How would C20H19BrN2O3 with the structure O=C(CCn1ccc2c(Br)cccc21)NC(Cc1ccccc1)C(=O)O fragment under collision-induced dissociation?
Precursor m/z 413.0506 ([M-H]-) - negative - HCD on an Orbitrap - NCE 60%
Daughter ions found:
[
(41.9980;2) <CNO->
(70.0292;5) <C3H4NO->
(72.0085;2) <C2H2NO2->
(78.9183;86) <Br->
(91.0547;10) <C7H7->
(118.0656;4) <C8H8N->
(147.0446;7) <C9H7O2->
(164.0710;3) <C9H10NO2->
(193.9605;100) <C8H5BrN->
]
